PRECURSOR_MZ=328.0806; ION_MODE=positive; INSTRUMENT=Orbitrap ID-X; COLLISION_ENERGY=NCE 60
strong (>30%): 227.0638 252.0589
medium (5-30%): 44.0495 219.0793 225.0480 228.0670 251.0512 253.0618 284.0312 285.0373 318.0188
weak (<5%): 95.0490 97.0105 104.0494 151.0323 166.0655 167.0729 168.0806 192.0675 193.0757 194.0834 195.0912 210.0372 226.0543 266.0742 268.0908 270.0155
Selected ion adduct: [M]+. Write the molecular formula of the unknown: C16H16N4S2. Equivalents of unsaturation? 11.
